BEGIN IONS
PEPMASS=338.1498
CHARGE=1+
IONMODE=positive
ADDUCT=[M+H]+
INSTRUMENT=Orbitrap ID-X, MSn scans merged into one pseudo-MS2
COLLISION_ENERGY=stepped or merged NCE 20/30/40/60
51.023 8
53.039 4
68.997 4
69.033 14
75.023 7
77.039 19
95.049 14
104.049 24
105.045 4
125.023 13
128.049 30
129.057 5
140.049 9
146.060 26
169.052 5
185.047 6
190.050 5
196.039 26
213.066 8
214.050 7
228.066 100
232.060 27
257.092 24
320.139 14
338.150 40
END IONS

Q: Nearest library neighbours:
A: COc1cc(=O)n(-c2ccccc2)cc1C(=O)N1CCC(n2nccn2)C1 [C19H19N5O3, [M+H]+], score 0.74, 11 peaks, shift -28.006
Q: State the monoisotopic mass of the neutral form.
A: 337.1426
Q: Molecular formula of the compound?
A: C19H19N3O3
Q: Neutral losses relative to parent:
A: H2O (water) to 320.139
Q: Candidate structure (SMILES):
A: COc1cc(=O)n(-c2ccccc2)cc1C(=O)NCCn1cccc1
